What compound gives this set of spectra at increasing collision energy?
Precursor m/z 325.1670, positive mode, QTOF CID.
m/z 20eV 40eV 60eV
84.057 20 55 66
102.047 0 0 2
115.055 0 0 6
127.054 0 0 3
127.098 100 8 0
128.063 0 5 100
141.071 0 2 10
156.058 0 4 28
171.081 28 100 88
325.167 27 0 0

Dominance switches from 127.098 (C5H11N4+) to 128.063 (C10H8+) across the collision energy range.
Question: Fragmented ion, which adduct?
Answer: [M+H]+
Question: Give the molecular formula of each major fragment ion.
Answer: 171.081 C12H11O+, 128.063 C10H8+, 127.098 C5H11N4+, 84.057 C3H6N3+
Question: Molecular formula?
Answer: C18H20N4O2
Question: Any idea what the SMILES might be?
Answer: COc1ccc2cccc(CC(=O)N(C)Cc3ncnn3C)c2c1
Question: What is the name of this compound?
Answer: 2-(7-methoxynaphthalen-1-yl)-N-methyl-N-[(1-methyl-1H-1,2,4-triazol-5-yl)methyl]acetamide
